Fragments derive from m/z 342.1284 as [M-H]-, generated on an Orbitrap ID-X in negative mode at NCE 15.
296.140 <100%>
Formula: C18H21N3O2S
Rdbe: 10
Smiles: c1(C(=O)N2CSCC2C(=O)NCC2CC2)cc2cccc(C)c2[nH]1
